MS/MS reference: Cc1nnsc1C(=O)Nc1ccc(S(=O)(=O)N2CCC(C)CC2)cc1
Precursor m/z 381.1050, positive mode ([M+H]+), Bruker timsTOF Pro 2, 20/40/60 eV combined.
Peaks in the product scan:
TALL, >30% at m/z 190.0325 [C10H8NOS+] 98.0968 [C6H12N+] 253.9946 100.1122 [C6H14N+].
MEDIUM, 5-30% at m/z 98.9902 160.0221 353.0991 162.0376 [C9H8NS+] 175.0090 381.1046 [C16H21N4O3S2+] 118.0653 192.0348 [C9H8N2OS+] 117.0577 281.0959 [C13H17N2O3S+] 130.0654 135.0265 109.0109 173.0289 189.0244 147.0141 [C8H5NS+].
Ion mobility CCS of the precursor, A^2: 194.9
